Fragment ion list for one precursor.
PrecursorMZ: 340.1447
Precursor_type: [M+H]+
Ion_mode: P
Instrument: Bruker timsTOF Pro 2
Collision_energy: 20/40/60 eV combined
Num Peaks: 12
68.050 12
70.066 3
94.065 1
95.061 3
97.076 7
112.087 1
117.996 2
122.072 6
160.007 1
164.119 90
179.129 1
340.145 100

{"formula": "C14H21N5O3S", "name": "3,5-dimethyl-N-[2-(propan-2-yl)-5H,6H,7H,8H-[1,2,4]triazolo[1,5-a]pyridin-8-yl]-1,2-oxazole-4-sulfonamide", "smiles": "c1(S(=O)(=O)NC2CCCn3nc(C(C)C)nc32)c(C)noc1C"}
